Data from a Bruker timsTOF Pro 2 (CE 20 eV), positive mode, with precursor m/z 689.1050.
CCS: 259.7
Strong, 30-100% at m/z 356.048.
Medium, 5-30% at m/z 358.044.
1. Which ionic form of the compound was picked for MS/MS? [2M+Na]+
2. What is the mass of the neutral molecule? 333.0583
3. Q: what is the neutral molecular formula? C15H12FN3O3S
